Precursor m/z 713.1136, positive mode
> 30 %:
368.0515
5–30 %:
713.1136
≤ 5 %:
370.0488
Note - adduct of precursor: [2M+Na]+. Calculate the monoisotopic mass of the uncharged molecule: 345.0617. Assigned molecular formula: C13H16FN3O3S2. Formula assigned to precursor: C26H32F2N6NaO6S4+. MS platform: Bruker timsTOF Pro 2. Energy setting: 20 eV. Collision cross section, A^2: 259.5.
